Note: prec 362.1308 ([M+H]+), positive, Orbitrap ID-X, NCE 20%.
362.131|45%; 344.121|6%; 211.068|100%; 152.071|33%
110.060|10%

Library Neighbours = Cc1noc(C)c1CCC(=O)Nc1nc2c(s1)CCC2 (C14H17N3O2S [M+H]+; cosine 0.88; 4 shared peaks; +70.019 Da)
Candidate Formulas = C18H17F2N3O3 (-0.8 ppm), C10H19ClF3N7O2 (-1.6 ppm), C13H20F5N3OS (-3.3 ppm); 46 CHNOPSFCl formulas within 5 ppm
Formula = C18H17F2N3O3
Smiles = Cc1noc(C)c1CCC(=O)NCc1cc(-c2ccc(F)cc2F)on1
